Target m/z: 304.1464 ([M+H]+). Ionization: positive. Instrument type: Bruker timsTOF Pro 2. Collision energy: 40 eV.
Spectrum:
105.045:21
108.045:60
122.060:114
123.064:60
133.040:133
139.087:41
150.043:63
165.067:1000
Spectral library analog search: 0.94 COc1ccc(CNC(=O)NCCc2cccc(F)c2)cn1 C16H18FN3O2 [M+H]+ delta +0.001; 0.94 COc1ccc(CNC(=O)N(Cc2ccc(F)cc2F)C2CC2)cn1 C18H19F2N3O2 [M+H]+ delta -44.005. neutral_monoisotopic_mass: 303.1383. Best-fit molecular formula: C16H18FN3O2. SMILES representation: COc1ccc(CNC(=O)NCCc2ccccc2F)cn1.
